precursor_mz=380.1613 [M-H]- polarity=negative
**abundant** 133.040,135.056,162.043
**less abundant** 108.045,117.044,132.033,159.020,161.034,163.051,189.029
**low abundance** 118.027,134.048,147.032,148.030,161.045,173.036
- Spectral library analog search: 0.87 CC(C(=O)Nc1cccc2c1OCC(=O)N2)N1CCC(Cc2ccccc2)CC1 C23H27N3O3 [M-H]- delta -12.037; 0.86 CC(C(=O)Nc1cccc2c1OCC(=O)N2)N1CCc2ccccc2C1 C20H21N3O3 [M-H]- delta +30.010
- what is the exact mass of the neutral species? 381.1689
- Formula: C21H23N3O4
- Label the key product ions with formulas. 162.043 C8H6N2O2-, 135.056 C7H7N2O-, 133.040 C7H5N2O-
- Compound: 2-(4-hydroxypiperidin-1-yl)-N-(3-oxo-3,4-dihydro-2H-1,4-benzoxazin-8-yl)-2-phenylacetamide
- Translate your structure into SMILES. O=C1COc2c(cccc2NC(=O)C(c2ccccc2)N2CCC(O)CC2)N1
- Instrument: Bruker timsTOF Pro 2
- CE: 60 eV
- CCS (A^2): 200.4
